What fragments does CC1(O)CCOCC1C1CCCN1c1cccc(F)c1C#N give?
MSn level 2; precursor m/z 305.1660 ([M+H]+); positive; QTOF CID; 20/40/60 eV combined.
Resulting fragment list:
Product m/z    Abundance      Ion
============================================
305.1667       0.042          C17H22FN2O2+
189.0829       1.000          C11H10FN2+
172.0560       0.226          C11H7FN+
162.0708       0.027          C10H9FN+
155.0356       0.026
149.0514       0.093          C8H6FN2+
147.0356       0.171          C8H4FN2+
127.0295       0.033          C8H3N2+
CCS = 166.9
